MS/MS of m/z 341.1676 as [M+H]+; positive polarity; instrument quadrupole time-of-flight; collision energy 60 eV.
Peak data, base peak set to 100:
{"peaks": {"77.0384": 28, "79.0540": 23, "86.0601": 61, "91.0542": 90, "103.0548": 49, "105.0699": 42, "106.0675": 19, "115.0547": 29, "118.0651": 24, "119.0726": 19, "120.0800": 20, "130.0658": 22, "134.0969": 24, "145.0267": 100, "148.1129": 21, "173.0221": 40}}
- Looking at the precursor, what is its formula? C17H23F2N2O3+
- State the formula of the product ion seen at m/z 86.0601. C4H8NO+
- What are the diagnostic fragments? 91.0542 = benzyl/tropylium; 77.0384 = phenyl
- Assigned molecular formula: C17H22F2N2O3
- Structure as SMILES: CCN1C(=O)COC(C(=O)NCCC(C)(F)F)C1c1ccccc1
